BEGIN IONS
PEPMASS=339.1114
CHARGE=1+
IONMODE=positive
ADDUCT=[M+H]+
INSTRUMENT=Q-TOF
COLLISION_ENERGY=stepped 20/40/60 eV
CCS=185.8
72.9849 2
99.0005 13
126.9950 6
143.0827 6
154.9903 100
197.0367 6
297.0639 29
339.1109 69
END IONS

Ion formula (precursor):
C16H20ClN2O4+
Dominant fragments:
297.0639 C13H14ClN2O4+; 197.0367 C10H10ClO2+; 154.9903 C7H4ClO2+; 126.9950 C6H4ClO+; 99.0005 C5H4Cl+
Which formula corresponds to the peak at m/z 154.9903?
C7H4ClO2+
Which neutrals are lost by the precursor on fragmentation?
C3H6 (propene) to 297.0639
Q: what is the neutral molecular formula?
C16H19ClN2O4
Which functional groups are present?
amide, carbamate, benzene ring, aryl chloride
Identify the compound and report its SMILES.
CC(C)Oc1ccc(C(=O)N2CC3(CN(C)C(=O)O3)C2)c(Cl)c1
